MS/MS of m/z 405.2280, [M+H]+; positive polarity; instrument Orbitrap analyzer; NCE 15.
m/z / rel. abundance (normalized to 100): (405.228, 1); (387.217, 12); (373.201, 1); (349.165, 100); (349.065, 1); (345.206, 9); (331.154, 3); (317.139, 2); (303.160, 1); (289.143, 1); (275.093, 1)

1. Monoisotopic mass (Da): 404.2199
2. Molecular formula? C23H32O6
3. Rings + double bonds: 8
4. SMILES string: C(Cc1c(O)c2c(c(C(CCC)CC(=O)O)c1OC)OC(C)C(C)C2=O)=C(C)C
5. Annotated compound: 3-[5-hydroxy-7-methoxy-2,3-dimethyl-6-(3-methylbut-2-enyl)-4-oxo-2,3-dihydrochromen-8-yl]hexanoic acid
